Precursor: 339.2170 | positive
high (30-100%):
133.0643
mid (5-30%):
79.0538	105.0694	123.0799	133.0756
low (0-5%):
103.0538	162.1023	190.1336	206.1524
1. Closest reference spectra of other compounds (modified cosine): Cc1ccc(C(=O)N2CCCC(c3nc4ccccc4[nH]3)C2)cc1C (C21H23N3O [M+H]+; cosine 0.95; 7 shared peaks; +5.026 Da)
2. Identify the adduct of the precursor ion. [M+H]+
3. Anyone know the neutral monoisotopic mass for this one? 338.2107
4. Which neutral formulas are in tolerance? C20H26N4O (-2.8 ppm), C14H31ClN4O3 (+3.7 ppm), C17H35FOS2 (-4.8 ppm); 13 CHNOPSFCl formulas within 5 ppm
5. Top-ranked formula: C20H26N4O
6. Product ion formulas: 206.1524 C11H18N4+, 162.1023 C9H12N3+, 133.0756 C8H9N2+, 133.0643 C9H9O+, 105.0694 C8H9+, 103.0538 C8H7+, 79.0538 C6H7+
7. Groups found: amide; benzene ring; piperidine; pyrimidine
8. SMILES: CCc1ccc(C(=O)NCc2cc(C)nc(N3CCCCC3)n2)cc1
9. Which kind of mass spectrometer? Orbitrap ID-X
10. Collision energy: 60% (normalized)
